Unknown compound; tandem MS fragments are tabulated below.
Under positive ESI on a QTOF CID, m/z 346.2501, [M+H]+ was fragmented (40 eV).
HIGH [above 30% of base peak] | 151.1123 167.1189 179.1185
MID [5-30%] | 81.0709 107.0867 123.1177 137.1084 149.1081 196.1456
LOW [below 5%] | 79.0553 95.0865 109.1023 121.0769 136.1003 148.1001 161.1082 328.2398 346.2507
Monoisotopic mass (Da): 345.2416. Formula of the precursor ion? C20H32N3O2+. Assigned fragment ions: 179.1185 C10H15N2O+; 167.1189 C9H15N2O+; 151.1123 C10H15O+. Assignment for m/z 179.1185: C10H15N2O+. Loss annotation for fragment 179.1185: C10H17NO. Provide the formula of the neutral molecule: C20H31N3O2. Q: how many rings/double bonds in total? 7. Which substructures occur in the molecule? amide, imidazole. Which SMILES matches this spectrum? CCn1ccnc1C1OCCC1CNC(=O)C=C1CCC(C)(C)CC1. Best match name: 2-(4,4-dimethylcyclohexylidene)-N-{[(2R,3S)-2-(1-ethyl-1H-imidazol-2-yl)oxolan-3-yl]methyl}acetamide.
